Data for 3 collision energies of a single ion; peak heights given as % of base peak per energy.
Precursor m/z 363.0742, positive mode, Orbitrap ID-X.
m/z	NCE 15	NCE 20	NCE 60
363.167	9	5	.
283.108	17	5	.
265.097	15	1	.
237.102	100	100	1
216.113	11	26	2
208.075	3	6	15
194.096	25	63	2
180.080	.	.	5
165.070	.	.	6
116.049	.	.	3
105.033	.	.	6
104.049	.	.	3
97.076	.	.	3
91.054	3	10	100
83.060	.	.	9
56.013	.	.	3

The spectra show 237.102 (C15H13N2O+) as the strongest signal at low energy, with 91.054 (C7H7+) taking its place at high energy.
Adduct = [M+H]+
Fragments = 283.108 C16H15N2O3+, 265.097 C16H13N2O2+, 237.102 C15H13N2O+, 208.075 C14H10NO+, 194.096 C14H12N+, 91.054 C7H7+
Formula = C16H15N2O6P
Class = Benzene and substituted derivatives / Diphenylmethanes
Smiles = O=C1NC(c2ccccc2)(c2ccccc2)C(=O)N1COP(=O)(O)O
Name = Fosphenytoin
